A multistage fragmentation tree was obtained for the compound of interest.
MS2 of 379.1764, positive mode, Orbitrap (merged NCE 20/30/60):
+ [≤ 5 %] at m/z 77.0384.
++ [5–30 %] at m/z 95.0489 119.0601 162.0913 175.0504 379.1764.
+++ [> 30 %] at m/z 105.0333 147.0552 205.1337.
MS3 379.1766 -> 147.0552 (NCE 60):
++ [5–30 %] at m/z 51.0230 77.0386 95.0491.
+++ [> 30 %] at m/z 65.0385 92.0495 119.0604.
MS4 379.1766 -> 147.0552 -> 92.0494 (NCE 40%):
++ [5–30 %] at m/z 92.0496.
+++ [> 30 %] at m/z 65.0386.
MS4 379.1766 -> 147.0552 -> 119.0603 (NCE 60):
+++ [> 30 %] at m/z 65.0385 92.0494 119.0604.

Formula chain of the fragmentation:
C21H23N4O3+ -(C13H16N2O2)-> C8H7N2O+ -(C2HNO)-> C6H6N+
C21H23N4O3+ -(C13H16N2O2)-> C8H7N2O+ -(CO)-> C7H7N2+
{"adduct": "[M+H]+", "formula": "C21H22N4O3", "smiles": "O=C(Cn1c(=O)[nH]c2ccccc21)N1CCCN(C(=O)c2ccccc2)CC1"}
